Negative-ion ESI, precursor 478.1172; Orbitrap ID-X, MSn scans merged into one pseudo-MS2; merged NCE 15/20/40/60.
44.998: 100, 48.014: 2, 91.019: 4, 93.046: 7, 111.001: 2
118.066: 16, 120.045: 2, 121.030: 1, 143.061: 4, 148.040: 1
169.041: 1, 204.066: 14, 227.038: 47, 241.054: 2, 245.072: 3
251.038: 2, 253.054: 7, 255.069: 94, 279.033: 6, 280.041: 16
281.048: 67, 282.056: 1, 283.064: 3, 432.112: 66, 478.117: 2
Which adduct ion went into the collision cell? [M+HCOO]-. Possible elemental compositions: C16H30Cl2NO6P (+0.5 ppm), C24H20ClN3O3 (-0.7 ppm), C11H25Cl2F4N7S (-3.5 ppm); 114 CHNOPSFCl formulas within 5 ppm. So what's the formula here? C24H20ClN3O3. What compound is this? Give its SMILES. O1COc2ccc(CNC(=O)CCc3c(-c4ccc(Cl)cc4)nc4ccccn34)cc21. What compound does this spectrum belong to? N-[(2H-1,3-BENZODIOXOL-5-YL)METHYL]-3-[2-(4-CHLOROPHENYL)IMIDAZO[1,2-A]PYRIDIN-3-YL]PROPANAMIDE.
